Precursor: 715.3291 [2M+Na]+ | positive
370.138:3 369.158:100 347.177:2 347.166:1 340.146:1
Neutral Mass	346.1693
Formula	C19H23FN2O3
Precursor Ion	C38H46F2N4NaO6+
Fragments	369.158 C19H23FN2NaO3+
Instrument	Bruker timsTOF Pro 2
Collision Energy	20/40/60 eV combined
Ccs	262.5
